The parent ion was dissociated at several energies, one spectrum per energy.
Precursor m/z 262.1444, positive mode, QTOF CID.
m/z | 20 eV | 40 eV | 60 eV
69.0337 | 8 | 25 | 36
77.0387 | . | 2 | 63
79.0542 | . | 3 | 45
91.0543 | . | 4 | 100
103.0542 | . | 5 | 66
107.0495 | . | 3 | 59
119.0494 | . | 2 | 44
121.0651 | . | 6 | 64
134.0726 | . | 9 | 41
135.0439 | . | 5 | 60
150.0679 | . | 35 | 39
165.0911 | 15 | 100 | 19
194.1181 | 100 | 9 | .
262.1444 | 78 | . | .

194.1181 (C11H16NO2+) dominates at low energy and 91.0543 (C7H7+) at high energy.
ADDUCT	[M+H]+
FRAGMENTS	194.1181 C11H16NO2+; 165.0911 C10H13O2+; 150.0679 C9H10O2+; 135.0439 C8H7O2+; 134.0726 C9H10O+; 121.0651 C8H9O+; 119.0494 C8H7O+; 107.0495 C7H7O+
FORMULA	C15H19NO3
SMILES	COc1cc2c(cc1OC)CN(C(=O)C1CC1)CC2
NAME	2-cyclopropanecarbonyl-6,7-dimethoxy-1,2,3,4-tetrahydroisoquinoline
